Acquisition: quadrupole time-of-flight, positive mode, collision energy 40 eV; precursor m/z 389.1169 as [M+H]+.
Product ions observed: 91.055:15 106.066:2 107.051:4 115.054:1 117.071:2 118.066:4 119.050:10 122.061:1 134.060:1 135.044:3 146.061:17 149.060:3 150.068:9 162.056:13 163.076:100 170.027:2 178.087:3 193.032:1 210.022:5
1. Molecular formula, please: C19H20N2O5S
2. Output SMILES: O=C1CCc2cc(S(=O)(=O)NCCc3ccc4c(c3)OCCO4)ccc2N1
